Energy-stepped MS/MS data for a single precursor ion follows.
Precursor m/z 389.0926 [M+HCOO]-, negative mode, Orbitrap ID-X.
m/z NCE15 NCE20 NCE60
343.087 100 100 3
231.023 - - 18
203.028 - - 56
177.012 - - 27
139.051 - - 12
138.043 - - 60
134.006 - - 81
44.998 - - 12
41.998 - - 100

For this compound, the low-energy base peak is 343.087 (C16H15N4O3S-) and the high-energy base peak is 41.998 (CNO-).
- Annotate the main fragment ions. 343.087 C16H15N4O3S-; 203.028 C10H7N2OS-; 177.012 C8H5N2OS-; 139.051 C6H7N2O2-; 138.043 C6H6N2O2-; 134.006 C7H4NS-; 41.998 CNO-
- Identify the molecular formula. C16H16N4O3S
- SMILES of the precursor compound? CN1C(=O)NC2(CCN(C(=O)c3ccc4ncsc4c3)CC2)C1=O
